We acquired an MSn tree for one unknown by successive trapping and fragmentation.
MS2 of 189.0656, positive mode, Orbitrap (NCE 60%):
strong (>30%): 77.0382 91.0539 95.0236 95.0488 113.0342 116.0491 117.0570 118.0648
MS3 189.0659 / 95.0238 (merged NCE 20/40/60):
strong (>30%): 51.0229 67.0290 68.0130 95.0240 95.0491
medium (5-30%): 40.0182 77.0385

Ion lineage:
C10H9N2O2+, minus C6H6O gives C4H3N2O+
Adduct	[M+H]+
Formula	C10H8N2O2
Smiles	O=C(O)c1cncn1-c1ccccc1
Name	1-phenyl-1H-imidazole-5-carboxylic acid
